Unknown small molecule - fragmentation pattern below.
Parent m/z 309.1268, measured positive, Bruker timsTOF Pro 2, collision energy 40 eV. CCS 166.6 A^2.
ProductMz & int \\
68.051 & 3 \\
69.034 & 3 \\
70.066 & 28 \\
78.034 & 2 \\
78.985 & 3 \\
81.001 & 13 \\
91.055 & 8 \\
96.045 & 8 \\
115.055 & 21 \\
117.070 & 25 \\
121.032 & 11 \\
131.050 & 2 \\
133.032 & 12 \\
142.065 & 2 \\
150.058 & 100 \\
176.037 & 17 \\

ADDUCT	[M+H]+
FORMULA	C15H20N2O3S
SMILES	CS(=O)(=O)C1CCN(C(=O)NCC2Cc3ccccc32)C1
NAME	N-({bicyclo[4.2.0]octa-1,3,5-trien-7-yl}methyl)-3-methanesulfonylpyrrolidine-1-carboxamide
